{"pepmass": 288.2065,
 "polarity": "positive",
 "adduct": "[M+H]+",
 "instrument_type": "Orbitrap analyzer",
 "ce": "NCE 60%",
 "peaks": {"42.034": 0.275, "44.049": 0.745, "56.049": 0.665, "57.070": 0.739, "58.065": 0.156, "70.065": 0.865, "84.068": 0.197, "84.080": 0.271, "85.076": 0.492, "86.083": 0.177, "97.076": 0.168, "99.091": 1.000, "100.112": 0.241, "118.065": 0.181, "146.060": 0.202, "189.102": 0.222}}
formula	C17H25N3O
groups	tertiary amine; nitrile; benzene ring; piperazine
smiles	CC(C)CN1CCN(CCOc2cccc(C#N)c2)CC1
